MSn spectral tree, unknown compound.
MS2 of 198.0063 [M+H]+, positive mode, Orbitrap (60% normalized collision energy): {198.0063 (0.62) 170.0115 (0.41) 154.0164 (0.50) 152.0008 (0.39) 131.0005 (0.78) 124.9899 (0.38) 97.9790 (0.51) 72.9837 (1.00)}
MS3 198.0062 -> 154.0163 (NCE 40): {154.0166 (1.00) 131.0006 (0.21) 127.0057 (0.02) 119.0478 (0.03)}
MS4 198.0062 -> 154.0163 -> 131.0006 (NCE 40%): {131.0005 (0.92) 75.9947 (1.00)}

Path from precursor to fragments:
C7H5ClN3O2+ -(CO2)-> C6H5ClN3+
1. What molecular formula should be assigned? C7H4ClN3O2
2. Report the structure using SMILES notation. O=C(O)c1cn2cc(Cl)cnc2n1
